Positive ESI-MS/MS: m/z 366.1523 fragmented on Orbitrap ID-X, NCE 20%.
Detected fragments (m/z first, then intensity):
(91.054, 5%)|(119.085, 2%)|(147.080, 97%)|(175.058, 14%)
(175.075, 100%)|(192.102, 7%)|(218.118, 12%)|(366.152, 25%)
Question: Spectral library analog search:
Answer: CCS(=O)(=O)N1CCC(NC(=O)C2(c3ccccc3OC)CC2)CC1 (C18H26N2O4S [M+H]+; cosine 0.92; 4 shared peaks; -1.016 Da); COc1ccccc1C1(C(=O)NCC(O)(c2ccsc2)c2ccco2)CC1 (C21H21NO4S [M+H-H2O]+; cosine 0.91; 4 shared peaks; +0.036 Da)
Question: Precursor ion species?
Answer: [M+H]+
Question: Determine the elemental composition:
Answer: C22H23NO2S
Question: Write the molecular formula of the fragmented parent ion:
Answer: C22H24NO2S+
Question: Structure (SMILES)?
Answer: COc1ccccc1C1(C(=O)NC(C)Cc2csc3ccccc23)CC1
